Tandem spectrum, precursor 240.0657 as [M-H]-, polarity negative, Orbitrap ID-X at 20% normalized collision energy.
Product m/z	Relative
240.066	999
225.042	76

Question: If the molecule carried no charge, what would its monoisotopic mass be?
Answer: 241.0739
Question: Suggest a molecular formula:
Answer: C14H11NO3
Question: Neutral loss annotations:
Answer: CH3 (a methyl radical) to 225.042
Question: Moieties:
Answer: lactam; ketone; benzene ring
Question: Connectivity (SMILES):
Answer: CC1(C)C(=O)NC2=C1C(=O)C(=O)c1ccccc12
